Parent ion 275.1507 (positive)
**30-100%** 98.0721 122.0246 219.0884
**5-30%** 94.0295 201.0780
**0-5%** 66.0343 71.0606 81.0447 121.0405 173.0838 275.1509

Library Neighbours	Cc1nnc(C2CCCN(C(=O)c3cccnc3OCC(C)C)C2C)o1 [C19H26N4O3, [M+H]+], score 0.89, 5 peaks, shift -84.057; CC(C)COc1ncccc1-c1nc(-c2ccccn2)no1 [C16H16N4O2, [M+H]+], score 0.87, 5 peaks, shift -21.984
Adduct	[M+H]+
Candidate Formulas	C14H18N4O2 (+1.6 ppm), C11H22ClF3N2 (+3.9 ppm), C8H20F2N4O4 (-6.7 ppm); 12 CHNOPSFCl formulas within 10 ppm
Formula	C14H18N4O2
Fragments	219.0884 C10H11N4O2+, 201.0780 C10H9N4O+, 122.0246 C6H4NO2+, 98.0721 C4H8N3+, 94.0295 C5H4NO+
Neutral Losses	C4H8 (butene) to 219.0884
Groups	amide; pyridine; imidazole
Name	6-(tert-butoxy)-N-(5-methyl-1H-imidazol-2-yl)pyridine-3-carboxamide
Smiles	Cc1cnc(NC(=O)c2ccc(OC(C)(C)C)nc2)[nH]1
Instrument	Bruker timsTOF Pro 2
Collision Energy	stepped 20/40/60 eV
Ccs	174.4
